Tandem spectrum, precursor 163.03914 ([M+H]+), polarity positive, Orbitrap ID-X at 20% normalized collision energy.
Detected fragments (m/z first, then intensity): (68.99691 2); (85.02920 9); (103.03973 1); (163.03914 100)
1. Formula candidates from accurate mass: C9H6O3 (+1.0 ppm), C7H8F2S (+2.4 ppm)
2. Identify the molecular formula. C9H6O3
3. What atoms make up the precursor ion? C9H7O3+
4. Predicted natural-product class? Polyketides; Chromanes
5. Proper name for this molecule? 7-Hydroxy-4-benzopyrone
6. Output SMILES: O=c1ccoc2cc(O)ccc12
7. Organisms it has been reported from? Phlojodicarpus villosus
